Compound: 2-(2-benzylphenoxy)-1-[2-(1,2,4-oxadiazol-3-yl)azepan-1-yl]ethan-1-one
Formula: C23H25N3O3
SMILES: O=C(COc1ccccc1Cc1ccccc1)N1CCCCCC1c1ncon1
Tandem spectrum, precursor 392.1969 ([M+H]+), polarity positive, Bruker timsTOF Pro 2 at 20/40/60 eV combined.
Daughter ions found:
m/z 91.055 ... 100 <C7H7+>; 392.198 ... 76 <C23H26N3O3+>; 98.097 ... 35 <C6H12N+>; 322.181 ... 26 <C21H24NO2+>; 180.114 ... 19 <C9H14N3O+>; 294.186 ... 16 <C20H24NO+>; 197.097 ... 12 <C14H13O+>; 96.081 ... 5 <C6H10N+>; 168.114 ... 5 <C8H14N3O+>; 179.086 ... 5 <C14H11+>; 110.097 ... 5 <C7H12N+>; 314.151 ... 4 <C17H20N3O3+>; 151.087 ... 3 <C8H11N2O+>; 208.108 ... 3 <C10H14N3O2+>; 166.098 ... 3 <C8H12N3O+>; 152.093 ... 3 <C8H12N2O+>.
